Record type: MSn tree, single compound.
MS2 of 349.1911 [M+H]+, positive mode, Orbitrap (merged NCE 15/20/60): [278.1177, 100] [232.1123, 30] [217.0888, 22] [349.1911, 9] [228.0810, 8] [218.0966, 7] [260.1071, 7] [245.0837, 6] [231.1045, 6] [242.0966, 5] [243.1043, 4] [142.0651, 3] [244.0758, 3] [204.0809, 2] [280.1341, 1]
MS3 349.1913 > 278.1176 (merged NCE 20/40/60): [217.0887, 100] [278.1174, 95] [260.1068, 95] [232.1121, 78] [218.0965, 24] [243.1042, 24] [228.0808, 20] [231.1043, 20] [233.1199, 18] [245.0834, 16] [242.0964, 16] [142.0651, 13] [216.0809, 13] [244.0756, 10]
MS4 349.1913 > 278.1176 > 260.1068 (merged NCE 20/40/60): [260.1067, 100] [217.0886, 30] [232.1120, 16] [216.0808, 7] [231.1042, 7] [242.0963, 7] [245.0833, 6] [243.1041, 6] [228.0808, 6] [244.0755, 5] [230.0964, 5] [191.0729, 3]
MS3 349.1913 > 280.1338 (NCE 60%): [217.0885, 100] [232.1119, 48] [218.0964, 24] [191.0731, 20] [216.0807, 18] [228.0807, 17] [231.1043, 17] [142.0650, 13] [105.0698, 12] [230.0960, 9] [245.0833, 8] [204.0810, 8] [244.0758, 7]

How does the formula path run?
C22H25N2O2+ -(C4H9N)-> C18H16NO2+ -(H2O)-> C18H14NO+
C22H25N2O2+ -(C4H7N)-> C18H18NO2+
FORMULA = C22H24N2O2
SMILES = Cc1ccc(C(=CCN2CCCC2)c2cccc(C=CC(=O)O)n2)cc1
NAME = Acrivastine
